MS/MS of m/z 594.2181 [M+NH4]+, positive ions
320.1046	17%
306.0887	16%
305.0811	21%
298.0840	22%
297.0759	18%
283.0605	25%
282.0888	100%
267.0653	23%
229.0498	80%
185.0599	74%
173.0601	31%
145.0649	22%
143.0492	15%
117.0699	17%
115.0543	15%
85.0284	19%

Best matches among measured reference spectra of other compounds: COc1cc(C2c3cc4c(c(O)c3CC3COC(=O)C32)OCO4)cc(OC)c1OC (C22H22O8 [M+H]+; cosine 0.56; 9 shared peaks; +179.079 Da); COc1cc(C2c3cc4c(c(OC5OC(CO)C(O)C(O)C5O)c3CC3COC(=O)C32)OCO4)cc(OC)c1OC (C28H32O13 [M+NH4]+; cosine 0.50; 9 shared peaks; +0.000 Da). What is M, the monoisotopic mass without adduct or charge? 576.1843. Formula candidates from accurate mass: C28H32O13 (0.0 ppm), C17H37FN2O16S (-0.9 ppm), C31H22F2N8O2 (+1.6 ppm), C17H34F2N2O17 (+3.0 ppm); 367 CHNOPSFCl formulas within 5 ppm. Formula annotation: C28H32O13. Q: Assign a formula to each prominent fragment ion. 298.0840 C17H14O5+, 283.0605 C16H11O5+, 282.0888 C17H14O4+, 267.0653 C16H11O4+, 229.0498 C13H9O4+, 185.0599 C12H9O2+, 173.0601 C11H9O2+, 145.0649 C10H9O+. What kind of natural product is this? Shikimates and Phenylpropanoids; Lignans; Arylnaphthalene and aryltetralin lignans. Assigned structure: COc1cc(C2c3cc4c(cc3C(OC3OC(CO)C(O)C(O)C3O)C3COC(=O)C23)OCO4)cc(OC)c1OC. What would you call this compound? Podophyllotoxin 4-O-glucoside. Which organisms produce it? Sinopodophyllum hexandrum, Linum flavum and 2 more. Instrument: Orbitrap ID-X. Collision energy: NCE 60.
